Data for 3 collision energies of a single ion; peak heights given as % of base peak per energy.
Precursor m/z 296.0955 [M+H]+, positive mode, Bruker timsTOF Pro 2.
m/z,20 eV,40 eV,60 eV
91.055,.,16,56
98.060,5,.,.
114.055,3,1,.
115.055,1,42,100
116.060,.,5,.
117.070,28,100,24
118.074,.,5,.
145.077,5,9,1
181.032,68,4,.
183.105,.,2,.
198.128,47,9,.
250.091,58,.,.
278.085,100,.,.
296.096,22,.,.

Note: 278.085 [C14H16NO3S+] is the top peak at low CE, replaced by 115.055 [C9H7+] once the energy is high.
{"fragments": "278.085 C14H16NO3S+; 250.091 C13H16NO2S+; 181.032 C9H9O2S+; 117.070 C9H9+; 115.055 C9H7+; 91.055 C7H7+", "formula": "C14H17NO4S", "smiles": "O=C(O)C1CCN(S(=O)(=O)c2ccc3c(c2)CCC3)C1"}
